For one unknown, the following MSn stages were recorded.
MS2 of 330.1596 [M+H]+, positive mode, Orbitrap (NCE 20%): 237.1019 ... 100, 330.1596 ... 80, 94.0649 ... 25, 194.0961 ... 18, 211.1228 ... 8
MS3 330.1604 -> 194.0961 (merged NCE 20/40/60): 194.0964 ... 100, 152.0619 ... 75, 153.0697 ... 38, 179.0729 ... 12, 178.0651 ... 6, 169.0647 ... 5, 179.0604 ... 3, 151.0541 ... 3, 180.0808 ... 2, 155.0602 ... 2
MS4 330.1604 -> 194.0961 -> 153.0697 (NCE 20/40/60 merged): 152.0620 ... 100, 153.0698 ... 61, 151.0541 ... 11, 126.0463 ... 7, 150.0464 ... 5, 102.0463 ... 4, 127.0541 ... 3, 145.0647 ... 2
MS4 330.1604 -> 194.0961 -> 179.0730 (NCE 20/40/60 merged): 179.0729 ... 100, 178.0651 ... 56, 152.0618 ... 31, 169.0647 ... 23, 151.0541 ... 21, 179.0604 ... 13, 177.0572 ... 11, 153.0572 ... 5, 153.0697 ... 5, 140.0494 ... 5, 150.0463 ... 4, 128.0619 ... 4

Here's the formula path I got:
C21H20N3O+ -(C7H8N2O)-> C14H12N+ -(C2H3N)-> C12H9+
C21H20N3O+ -(C7H8N2O)-> C14H12N+ -(CH3)-> C13H9N+
Provide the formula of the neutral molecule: C21H19N3O
Report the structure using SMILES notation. CC(=NNC(=O)Nc1ccccc1)c1ccc(-c2ccccc2)cc1
